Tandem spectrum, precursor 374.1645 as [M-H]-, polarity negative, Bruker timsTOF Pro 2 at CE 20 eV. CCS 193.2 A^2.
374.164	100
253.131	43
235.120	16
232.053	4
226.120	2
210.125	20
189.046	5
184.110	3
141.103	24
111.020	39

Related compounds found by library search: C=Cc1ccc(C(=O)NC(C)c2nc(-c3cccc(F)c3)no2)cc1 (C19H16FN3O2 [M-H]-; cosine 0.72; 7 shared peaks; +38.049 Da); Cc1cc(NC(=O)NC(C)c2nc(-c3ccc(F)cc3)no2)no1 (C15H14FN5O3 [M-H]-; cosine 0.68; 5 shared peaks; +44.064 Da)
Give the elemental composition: C18H22FN5O3
Fragment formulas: 235.120 C11H15N4O2-, 232.053 C11H7FN3O2-, 210.125 C10H16N3O2-, 141.103 C7H13N2O-
Resolved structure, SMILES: c1ccc(F)cc1-c1noc(C(C)NC(=O)N2CCCC(CC(N)=O)C2)n1
